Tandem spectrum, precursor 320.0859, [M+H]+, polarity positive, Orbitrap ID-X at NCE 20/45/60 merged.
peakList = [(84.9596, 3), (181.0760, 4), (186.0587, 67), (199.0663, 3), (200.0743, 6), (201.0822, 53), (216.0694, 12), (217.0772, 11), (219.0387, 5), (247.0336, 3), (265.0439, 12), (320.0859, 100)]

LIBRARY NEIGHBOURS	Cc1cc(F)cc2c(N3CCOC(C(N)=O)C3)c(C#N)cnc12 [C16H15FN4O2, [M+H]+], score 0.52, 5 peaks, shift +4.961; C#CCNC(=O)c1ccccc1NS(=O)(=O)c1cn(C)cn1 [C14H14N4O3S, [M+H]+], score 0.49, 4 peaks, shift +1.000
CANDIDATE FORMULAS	C13H16F2NO4P (+0.4 ppm), C15H14FN3O2S (-1.4 ppm), C11H23Cl2NO3S (+3.3 ppm), C10H23ClNO4PS (+3.9 ppm); 35 CHNOPSFCl formulas within 5 ppm
FORMULA	C15H14FN3O2S
FRAGMENTS	265.0439 C12H10FN2O2S+, 219.0387 C11H8FN2S+, 201.0822 C12H10FN2+
RDBE	10
SMILES	CCC1=NS(=O)(=O)c2cccnc2N1c1ccc(F)c(C)c1
NAME	3-ETHYL-4-(4-FLUORO-3-METHYLPHENYL)-4H-PYRIDO[2,3-E][1,2,4]THIADIAZINE 1,1-DIOXIDE
